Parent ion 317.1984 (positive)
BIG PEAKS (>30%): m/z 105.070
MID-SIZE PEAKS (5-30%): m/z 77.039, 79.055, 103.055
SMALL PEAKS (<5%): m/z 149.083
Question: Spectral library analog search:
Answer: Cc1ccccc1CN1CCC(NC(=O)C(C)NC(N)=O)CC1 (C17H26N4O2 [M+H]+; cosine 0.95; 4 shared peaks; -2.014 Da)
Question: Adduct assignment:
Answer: [M+H]+
Question: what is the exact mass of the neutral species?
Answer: 316.1899
Question: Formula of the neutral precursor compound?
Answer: C17H24N4O2
Question: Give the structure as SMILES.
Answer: COCc1cccc(CN2CC(OC)CC2c2nc(C)n[nH]2)c1
Question: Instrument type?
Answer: Bruker timsTOF Pro 2
Question: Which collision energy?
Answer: 60 eV
Question: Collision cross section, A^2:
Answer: 176.2
